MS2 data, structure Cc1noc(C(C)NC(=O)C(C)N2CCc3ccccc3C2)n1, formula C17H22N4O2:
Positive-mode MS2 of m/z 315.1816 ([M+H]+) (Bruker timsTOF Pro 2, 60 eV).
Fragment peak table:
77.0390 4 C6H5+
91.0544 32 C7H7+
103.0547 5 C8H7+
105.0703 32 C8H9+
115.0548 46 C9H7+
117.0704 83 C9H9+
119.0861 17 C9H11+
128.0625 20 C10H8+
130.0658 26 C9H8N+
131.0758 20
132.0811 13 C9H10N+
143.0858 6 C11H11+
144.0821 13 C10H10N+
145.0892 12 C10H11N+
158.0971 13 C11H12N+
160.1129 100 C11H14N+
Ion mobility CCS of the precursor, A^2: 178.8
